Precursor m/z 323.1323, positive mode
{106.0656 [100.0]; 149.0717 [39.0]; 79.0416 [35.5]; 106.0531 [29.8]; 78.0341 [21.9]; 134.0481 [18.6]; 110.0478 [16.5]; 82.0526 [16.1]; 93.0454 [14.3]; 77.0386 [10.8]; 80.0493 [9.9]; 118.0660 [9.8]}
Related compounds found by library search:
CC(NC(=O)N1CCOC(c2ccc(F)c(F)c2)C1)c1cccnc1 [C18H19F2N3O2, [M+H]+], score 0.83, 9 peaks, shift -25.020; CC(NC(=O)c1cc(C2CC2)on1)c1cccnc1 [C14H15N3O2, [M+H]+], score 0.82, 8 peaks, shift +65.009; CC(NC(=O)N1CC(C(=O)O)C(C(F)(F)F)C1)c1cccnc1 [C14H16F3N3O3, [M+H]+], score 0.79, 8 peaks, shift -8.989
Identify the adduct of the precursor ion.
[M+H]+
Which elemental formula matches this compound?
C15H16F2N4O2
Which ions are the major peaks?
110.0478 C5H6N2O+, 106.0656 C7H8N+, 106.0531 C6H6N2+, 82.0526 C4H6N2+, 78.0341 C5H4N+
Give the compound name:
3-[6-(2,2-difluoroethoxy)pyridin-2-yl]-1-[1-(pyridin-3-yl)ethyl]urea
Compound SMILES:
CC(NC(=O)Nc1cccc(OCC(F)F)n1)c1cccnc1
Instrument:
Bruker timsTOF Pro 2
Which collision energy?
60 eV
CCS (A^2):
173.2
